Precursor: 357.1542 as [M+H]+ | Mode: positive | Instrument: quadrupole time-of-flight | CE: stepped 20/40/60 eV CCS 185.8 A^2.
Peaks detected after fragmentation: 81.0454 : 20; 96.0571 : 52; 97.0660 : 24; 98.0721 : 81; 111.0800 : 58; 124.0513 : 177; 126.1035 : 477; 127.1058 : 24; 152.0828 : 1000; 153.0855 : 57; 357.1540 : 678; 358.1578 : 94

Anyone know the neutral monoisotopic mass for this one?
356.1460
Precursor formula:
C16H20F3N4O2+
MS2 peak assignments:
126.1035 C6H12N3+, 98.0721 C4H8N3+
What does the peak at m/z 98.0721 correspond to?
C4H8N3+
Neutral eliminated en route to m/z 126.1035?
C10H8F3NO2
Based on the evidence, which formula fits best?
C16H19F3N4O2
Calculate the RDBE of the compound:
8
Present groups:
methoxy; urea; benzene ring; pyrazole; aryl fluoride
Structure, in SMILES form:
CCc1cc(NC(=O)NC(c2ccc(OC)c(F)c2)C(F)F)n(C)n1
